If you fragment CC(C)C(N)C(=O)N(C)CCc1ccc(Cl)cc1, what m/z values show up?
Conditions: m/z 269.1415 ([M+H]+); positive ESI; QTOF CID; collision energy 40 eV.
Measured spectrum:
strong (>30%): 139.0314 103.0549
medium (5-30%): 170.0735 72.0815
weak (<5%): 77.0394
